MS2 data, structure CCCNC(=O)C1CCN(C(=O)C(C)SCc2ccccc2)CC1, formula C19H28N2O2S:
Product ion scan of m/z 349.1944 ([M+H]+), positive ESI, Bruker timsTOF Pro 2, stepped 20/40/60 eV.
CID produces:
84.0820 8 C5H10N+
91.0555 100 C7H7+
94.0664 2 C6H8N+
110.0973 4 C7H12N+
112.0767 39 C6H10NO+
117.0708 8
151.0582 6 C9H11S+
153.1392 6 C9H17N2+
169.1347 3 C9H17N2O+
171.1497 73 C9H19N2O+
197.1658 3 C11H21N2O+
349.1948 77 C19H29N2O2S+
Ion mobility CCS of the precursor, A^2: 183.6
